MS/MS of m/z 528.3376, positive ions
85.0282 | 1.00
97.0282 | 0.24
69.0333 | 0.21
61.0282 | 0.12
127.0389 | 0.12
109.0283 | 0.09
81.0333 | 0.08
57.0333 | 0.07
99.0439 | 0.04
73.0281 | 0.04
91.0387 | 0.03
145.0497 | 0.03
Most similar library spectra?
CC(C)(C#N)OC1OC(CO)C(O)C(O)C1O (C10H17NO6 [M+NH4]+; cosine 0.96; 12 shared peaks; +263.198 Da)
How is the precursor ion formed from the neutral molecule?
[M+NH4]+
What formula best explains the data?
C24H46O11
Deduced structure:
CCCCCCCCCCCCOC1OC(CO)C(OC2OC(CO)C(O)C(O)C2O)C(O)C1O
Instrument:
Orbitrap ID-X
Which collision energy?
NCE 60
